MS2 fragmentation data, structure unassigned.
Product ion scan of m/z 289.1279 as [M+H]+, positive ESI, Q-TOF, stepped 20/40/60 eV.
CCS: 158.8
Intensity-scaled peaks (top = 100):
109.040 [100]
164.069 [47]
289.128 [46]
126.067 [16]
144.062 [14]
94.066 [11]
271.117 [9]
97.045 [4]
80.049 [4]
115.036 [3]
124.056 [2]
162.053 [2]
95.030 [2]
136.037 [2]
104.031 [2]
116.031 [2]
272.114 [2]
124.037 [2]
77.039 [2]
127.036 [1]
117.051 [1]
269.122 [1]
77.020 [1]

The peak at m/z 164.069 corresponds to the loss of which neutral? C5H7N3O. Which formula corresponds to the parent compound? C12H15F3N4O. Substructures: amide, secondary amine, piperidine, pyrrolidine, pyrazole, trifluoromethyl. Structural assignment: Cn1ccc(C(=O)NCC23CNCC2(C(F)(F)F)C3)n1. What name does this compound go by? rac-1-methyl-N-{[(1R,5S)-5-(trifluoromethyl)-3-azabicyclo[3.1.0]hexan-1-yl]methyl}-1H-pyrazole-3-carboxamide.
